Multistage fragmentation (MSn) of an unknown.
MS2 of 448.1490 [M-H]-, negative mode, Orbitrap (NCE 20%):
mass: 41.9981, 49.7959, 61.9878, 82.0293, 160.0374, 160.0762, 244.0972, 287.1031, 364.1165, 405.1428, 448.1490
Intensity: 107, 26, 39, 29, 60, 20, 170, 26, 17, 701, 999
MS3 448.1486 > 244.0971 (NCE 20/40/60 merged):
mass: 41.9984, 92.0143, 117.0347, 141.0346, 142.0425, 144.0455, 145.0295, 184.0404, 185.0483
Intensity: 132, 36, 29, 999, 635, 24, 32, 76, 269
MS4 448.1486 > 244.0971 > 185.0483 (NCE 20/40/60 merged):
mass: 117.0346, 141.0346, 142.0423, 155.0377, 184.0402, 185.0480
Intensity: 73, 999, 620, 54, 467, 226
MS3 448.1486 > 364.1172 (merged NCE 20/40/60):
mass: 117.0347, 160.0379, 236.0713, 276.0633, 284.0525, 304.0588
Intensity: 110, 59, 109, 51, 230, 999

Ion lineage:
C22H21F3N3O4- -(C8H7F3N2O)-> C14H14NO3- -(C3H7O)-> C11H7NO2-
- Best-fit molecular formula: C22H22F3N3O4
- Give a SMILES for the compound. COCCOc1ccc(C2NC(=O)NC(C)=C2C(=O)Nc2ccccc2C(F)(F)F)cc1
